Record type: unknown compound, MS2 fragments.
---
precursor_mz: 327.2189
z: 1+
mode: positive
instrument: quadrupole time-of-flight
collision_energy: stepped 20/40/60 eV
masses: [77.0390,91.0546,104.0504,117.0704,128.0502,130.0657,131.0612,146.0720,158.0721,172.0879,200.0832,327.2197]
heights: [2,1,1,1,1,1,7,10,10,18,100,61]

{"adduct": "[M+H]+", "fragments": "200.0832 C11H10N3O+; 172.0879 C10H10N3+; 158.0721 C9H8N3+; 146.0720 C8H8N3+", "diagnostic_ions": "77.0390 = phenyl", "formula": "C19H26N4O", "smiles": "CCC1CCCCCN1C(=O)CCc1nncn1-c1ccccc1"}
